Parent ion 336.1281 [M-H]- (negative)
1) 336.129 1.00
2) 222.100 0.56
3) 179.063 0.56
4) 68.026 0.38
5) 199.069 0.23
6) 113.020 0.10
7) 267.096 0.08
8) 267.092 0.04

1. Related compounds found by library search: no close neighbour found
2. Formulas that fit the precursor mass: C15H17F2N5O2 (+1.0 ppm), C10H18ClF2N9 (+3.6 ppm), C9H20ClN9O3 (-7.1 ppm); 51 CHNOPSFCl formulas within 10 ppm
3. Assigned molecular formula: C15H17F2N5O2
4. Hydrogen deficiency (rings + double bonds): 9
5. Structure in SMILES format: O=C(CCCn1cncn1)NCCNC(=O)c1ccc(F)cc1F
6. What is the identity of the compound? N-{2-[(2,4-difluorophenyl)formamido]ethyl}-4-(1H-1,2,4-triazol-1-yl)butanamide
7. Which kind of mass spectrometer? Bruker timsTOF Pro 2
8. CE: 20 eV
9. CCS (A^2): 174.9
